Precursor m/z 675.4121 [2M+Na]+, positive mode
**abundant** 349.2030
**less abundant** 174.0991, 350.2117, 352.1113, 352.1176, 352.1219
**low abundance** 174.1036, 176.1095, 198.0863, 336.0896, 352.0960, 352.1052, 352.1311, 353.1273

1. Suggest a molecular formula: C19H26N4O
2. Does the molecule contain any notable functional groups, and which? urea; benzene ring; piperidine; pyrazole
3. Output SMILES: Cc1cccc(C)c1CCNC(=O)N1CCC(n2cccn2)CC1
4. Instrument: Bruker timsTOF Pro 2
5. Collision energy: 60 eV
6. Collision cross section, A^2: 249.8
